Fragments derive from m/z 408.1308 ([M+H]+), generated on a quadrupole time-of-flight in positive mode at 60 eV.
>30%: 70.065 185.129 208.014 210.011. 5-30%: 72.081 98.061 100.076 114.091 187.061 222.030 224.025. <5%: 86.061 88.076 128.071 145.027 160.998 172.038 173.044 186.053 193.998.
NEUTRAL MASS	407.1224
PRECURSOR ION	C17H22ClF3N3O3+
FRAGMENTS	185.129 C9H17N2O2+; 100.076 C5H10NO+; 70.065 C4H8N+
DIAGNOSTIC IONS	100.076 = methylene-morpholinium
FORMULA	C17H21ClF3N3O3
RDBE	7
GROUPS	amide, tertiary amine, benzene ring, morpholine, trifluoromethyl, aryl chloride
SMILES	CC(C(=O)Nc1ccc(Cl)c(C(F)(F)F)c1)N(C)CC(=O)N1CCOCC1
